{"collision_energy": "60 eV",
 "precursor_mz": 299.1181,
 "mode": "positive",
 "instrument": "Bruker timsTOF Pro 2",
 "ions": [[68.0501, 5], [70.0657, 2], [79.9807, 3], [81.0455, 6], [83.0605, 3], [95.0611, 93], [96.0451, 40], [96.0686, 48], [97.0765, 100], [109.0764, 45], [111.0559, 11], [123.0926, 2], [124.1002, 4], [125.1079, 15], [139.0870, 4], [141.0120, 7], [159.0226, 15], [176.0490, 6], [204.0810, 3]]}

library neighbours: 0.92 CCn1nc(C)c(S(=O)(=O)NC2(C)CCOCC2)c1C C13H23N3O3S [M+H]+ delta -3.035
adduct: [M+H]+
candidate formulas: C12H15F5N2O (+1.2 ppm), C12H18N4O3S (+2.9 ppm), C7H19ClN8OS (+5.8 ppm), C9H22N4O3S2 (-8.4 ppm); 38 CHNOPSFCl formulas within 10 ppm
formula: C12H18N4O3S
smiles: CCn1nc(C)c(S(=O)(=O)NCc2ocnc2C)c1C
name: 1-ethyl-3,5-dimethyl-N-[(4-methyl-1,3-oxazol-5-yl)methyl]-1H-pyrazole-4-sulfonamide
